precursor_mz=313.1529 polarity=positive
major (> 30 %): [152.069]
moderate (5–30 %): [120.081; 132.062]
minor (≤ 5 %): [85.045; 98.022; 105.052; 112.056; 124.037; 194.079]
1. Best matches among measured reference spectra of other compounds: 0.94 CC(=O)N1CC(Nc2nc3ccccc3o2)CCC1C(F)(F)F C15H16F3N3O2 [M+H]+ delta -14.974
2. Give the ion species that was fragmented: [M+H-CH3OH]+
3. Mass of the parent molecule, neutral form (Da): 344.1712
4. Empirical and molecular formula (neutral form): C17H23F3N2O2
5. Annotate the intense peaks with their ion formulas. 152.069 C6H9F3N+, 132.062 C6H8F2N+, 120.081 C8H10N+
6. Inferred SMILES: COCc1ccc(CNC2CCC(C(F)(F)F)N(C(C)=O)C2)cc1
7. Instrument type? Bruker timsTOF Pro 2
8. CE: 40 eV
9. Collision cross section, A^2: 167.5
